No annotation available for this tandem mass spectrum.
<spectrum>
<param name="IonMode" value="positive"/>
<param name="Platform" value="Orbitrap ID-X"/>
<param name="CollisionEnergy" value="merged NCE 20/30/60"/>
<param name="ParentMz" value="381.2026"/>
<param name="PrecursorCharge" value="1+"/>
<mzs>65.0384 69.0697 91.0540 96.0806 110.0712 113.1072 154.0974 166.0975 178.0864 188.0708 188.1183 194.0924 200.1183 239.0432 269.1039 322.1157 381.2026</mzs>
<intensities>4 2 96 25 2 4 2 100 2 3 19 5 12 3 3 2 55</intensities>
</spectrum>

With [M+H]+ as the ion type, we get M = 381.2026 - 1.0073 = 380.1953.
Filtering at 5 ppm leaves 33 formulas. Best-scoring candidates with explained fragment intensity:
C15H25ClN10 +0.3 ppm, 95%
C20H24N6O2 -2.0 ppm, 99%
C11H26FN10O2P -2.3 ppm, 98%
C17H25FN6O3 -5.0 ppm, 98%
Fragment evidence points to C20H24N6O2; deviation -2.0 ppm, 12 rings plus double bonds.
Consistent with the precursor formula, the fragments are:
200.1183 C12H14N3+, loss of C8H11N3O2
194.0924 C9H12N3O2+, loss of C11H13N3
188.1183 C11H14N3+, loss of C9H11N3O2
166.0975 C8H12N3O+, loss of C12H13N3O
91.0540 C7H7+, loss of C13H18N6O2; benzyl/tropylium
ID: O=c1n(CC(=O)Nc2cc(C)nn2Cc2ccccc2)nc2n1CCCCC2  FORMULA: C20H24N6O2
